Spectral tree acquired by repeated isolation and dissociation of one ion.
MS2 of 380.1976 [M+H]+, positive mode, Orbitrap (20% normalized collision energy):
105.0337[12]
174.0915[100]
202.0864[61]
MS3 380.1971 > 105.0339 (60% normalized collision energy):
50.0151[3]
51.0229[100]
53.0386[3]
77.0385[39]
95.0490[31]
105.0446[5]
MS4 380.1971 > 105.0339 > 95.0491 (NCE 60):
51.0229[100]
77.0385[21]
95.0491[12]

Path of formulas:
C22H26N3O3+ -(C15H21N3O2)-> C7H5O+
Write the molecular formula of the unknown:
C22H25N3O3
SMILES:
CN(C)C(=O)Cc1ccc(NC(=O)C2CCCN2C(=O)c2ccccc2)cc1
